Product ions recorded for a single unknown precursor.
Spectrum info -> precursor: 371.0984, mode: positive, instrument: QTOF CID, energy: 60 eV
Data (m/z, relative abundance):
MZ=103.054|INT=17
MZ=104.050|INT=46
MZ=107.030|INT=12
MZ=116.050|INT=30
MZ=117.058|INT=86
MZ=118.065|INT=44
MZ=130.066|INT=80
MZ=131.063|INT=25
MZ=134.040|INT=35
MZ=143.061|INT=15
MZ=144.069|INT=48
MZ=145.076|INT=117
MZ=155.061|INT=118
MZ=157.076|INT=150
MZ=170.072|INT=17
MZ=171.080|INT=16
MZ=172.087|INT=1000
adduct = [M+H]+
formula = C18H15FN4O2S
smiles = c1cc(CS(=O)(=O)NCc2ccccc2-n2ccnc2)c(F)cc1C#N
name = 1-(4-cyano-2-fluorophenyl)-N-{[2-(1H-imidazol-1-yl)phenyl]methyl}methanesulfonamide
